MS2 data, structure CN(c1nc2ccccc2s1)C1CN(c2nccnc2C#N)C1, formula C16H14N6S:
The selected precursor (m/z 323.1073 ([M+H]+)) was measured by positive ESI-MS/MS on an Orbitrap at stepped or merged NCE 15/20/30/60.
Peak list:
m=79.0290 h=3 C4H3N2+ | m=80.0493 h=2 | m=94.0398 h=3 C4H4N3+ | m=97.0395 h=5 | m=105.0446 h=9 C6H5N2+ |
m=132.0556 h=13 C7H6N3+ | m=133.0508 h=3 C6H5N4+ | m=150.0662 h=7 | m=159.0664 h=63 C8H7N4+ | m=162.0372 h=3 C9H8NS+ |
m=165.0480 h=10 C8H9N2S+ | m=189.0482 h=10 C10H9N2S+ | m=323.1069 h=100 C16H15N6S+
